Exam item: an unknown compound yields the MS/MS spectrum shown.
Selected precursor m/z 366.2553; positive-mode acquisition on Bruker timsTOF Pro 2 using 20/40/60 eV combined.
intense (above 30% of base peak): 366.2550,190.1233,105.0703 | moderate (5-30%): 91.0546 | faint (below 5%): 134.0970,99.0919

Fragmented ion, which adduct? [M+H]+. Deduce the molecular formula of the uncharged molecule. C23H31N3O. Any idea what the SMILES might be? C1CN(Cc2ccccc2)CCN1CCCNC(=O)Cc1ccccc1C. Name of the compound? N-[3-(4-benzylpiperazin-1-yl)propyl]-2-(2-methylphenyl)acetamide.
